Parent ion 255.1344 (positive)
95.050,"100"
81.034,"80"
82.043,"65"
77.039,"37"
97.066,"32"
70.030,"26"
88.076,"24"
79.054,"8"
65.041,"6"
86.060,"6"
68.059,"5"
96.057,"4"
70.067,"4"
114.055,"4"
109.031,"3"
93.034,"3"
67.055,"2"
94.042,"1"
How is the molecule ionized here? [M+H]+. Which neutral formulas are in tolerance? C12H18N2O4 (+1.8 ppm), C13H14N6 (-3.4 ppm), C10H23FN2S2 (-6.1 ppm), C12H21ClF2O (+8.8 ppm); 15 CHNOPSFCl formulas within 10 ppm. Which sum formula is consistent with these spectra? C12H18N2O4. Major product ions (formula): 95.050 C6H7O+, 82.043 C5H6O+, 81.034 C5H5O+. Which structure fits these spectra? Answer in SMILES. COCC(NC(=O)N1CCOCC1)c1ccco1. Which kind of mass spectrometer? Bruker timsTOF Pro 2. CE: 60 eV. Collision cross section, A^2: 155.6.
